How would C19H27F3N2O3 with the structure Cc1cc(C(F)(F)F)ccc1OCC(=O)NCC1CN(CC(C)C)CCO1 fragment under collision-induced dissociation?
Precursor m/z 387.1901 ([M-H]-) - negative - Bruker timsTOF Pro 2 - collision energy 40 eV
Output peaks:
#m/z,интенсивность,отнесение
155.0333,18,
174.0535,4,C8H7F3N-
175.0380,100,C8H6F3O-
